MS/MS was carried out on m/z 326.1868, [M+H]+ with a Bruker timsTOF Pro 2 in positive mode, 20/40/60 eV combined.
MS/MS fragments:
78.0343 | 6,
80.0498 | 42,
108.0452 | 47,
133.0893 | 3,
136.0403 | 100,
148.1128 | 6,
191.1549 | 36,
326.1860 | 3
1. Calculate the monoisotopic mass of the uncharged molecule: 325.1790
2. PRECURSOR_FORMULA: C19H24N3O2+
3. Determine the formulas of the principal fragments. 191.1549 C12H19N2+; 148.1128 C10H14N+; 136.0403 C7H6NO2+; 108.0452 C6H6NO+; 80.0498 C5H6N+; 78.0343 C5H4N+
4. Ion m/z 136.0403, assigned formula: C7H6NO2+
5. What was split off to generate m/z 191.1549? C7H5NO2
6. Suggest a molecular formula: C19H23N3O2
7. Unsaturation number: 10
8. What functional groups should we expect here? amide, aniline nitrogen, benzene ring, pyridine, piperazine
9. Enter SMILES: Cc1cccc(N2CCN(C(=O)Cn3ccccc3=O)CC2)c1C
